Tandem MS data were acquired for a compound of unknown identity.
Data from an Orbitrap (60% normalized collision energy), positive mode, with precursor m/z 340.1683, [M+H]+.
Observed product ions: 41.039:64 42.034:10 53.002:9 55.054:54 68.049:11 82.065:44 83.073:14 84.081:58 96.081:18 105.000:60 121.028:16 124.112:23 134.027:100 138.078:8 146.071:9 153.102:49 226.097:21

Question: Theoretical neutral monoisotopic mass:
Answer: 339.1617
Question: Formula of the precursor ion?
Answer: C16H26N3O3S+
Question: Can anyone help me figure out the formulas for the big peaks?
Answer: 153.102 C8H13N2O+, 134.027 C4H8NO2S+, 105.000 C3H5O2S+, 84.081 C5H10N+, 83.073 C5H9N+, 82.065 C5H8N+, 55.054 C4H7+, 41.039 C3H5+
Question: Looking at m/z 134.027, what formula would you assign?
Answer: C4H8NO2S+
Question: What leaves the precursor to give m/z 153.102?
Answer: C8H13NO2S
Question: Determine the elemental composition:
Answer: C16H25N3O3S
Question: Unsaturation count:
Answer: 6
Question: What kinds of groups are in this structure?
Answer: sulfonamide; pyrrolidine
Question: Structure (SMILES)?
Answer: CC(C)(C)c1ccc(OCC2CCN(S(=O)(=O)C3CC3)C2)nn1
Question: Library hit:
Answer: 3-tert-butyl-6-{[1-(cyclopropanesulfonyl)pyrrolidin-3-yl]methoxy}pyridazine
